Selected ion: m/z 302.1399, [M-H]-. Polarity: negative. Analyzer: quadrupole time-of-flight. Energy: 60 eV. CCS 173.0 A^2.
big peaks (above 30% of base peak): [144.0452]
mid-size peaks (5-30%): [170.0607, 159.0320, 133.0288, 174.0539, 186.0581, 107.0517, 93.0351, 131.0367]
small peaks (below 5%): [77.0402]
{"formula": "C17H21NO4", "name": "1-(2-methoxybenzoyl)-octahydro-1H-indole-2-carboxylic acid", "smiles": "COc1ccccc1C(=O)N1C(C(=O)O)CC2CCCCC21"}
